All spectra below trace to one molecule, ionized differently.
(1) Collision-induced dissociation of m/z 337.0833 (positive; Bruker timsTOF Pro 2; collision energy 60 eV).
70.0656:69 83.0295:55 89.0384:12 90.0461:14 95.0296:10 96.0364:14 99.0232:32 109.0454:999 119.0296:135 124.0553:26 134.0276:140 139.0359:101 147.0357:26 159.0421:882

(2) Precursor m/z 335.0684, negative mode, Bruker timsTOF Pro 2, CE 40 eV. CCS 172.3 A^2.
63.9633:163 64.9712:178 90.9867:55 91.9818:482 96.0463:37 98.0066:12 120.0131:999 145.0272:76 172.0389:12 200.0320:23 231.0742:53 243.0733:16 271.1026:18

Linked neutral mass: 336.0760 from 337.0833 as [M+H]+; 336.0757 from 335.0684 as [M-H]-
1. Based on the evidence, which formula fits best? C13H15F3N2O3S
2. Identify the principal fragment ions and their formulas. from the [M-H]- precursor, 145.0272 C7H4F3-, 120.0131 C3H6NO2S-, 91.9818 CH2NO2S-, 64.9712 HO2S-, 63.9633 O2S-
3. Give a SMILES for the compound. O=C(CN1CCCS1(=O)=O)NCc1ccc(C(F)(F)F)cc1
